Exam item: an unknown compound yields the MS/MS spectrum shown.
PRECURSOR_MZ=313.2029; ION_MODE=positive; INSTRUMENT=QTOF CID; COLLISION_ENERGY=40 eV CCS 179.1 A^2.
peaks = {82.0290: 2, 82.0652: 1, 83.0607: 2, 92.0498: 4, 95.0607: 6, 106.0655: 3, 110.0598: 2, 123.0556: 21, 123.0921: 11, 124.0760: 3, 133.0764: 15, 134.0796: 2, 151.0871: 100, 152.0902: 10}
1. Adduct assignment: [M+H]+
2. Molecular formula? C18H24N4O
3. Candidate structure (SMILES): CC(C)c1nn(C)cc1C(=O)N1CC(N)C(c2ccccc2)C1
